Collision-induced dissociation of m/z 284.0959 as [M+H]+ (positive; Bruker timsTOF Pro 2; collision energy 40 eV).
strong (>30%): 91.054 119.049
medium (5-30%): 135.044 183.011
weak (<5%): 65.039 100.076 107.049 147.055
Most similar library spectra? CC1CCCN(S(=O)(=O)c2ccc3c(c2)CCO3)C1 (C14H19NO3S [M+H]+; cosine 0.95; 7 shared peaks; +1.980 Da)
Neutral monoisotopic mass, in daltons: 283.0878
Formula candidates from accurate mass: C13H17NO4S (+2.8 ppm), C14H10FN5O (+6.0 ppm), C10H15F2NO6 (+6.6 ppm), C12H20Cl2FNO (-7.0 ppm); 26 CHNOPSFCl formulas within 10 ppm
Based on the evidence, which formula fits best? C13H17NO4S
Formula, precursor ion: C13H18NO4S+
Note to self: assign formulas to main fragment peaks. 183.011 C8H7O3S+, 119.049 C8H7O+, 91.054 C7H7+
Structural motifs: sulfonamide, benzene ring, morpholine
Inferred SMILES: CC1CN(S(=O)(=O)c2ccc3c(c2)CCO3)CCO1
